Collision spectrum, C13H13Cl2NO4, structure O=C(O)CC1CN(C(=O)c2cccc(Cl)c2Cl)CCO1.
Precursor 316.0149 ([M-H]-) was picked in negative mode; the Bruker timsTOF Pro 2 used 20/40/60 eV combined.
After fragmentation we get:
masses = [316.015, 188.951, 144.962, 231.993, 127.040]
heights = [100, 85, 32, 20, 6]
CCS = 176.0
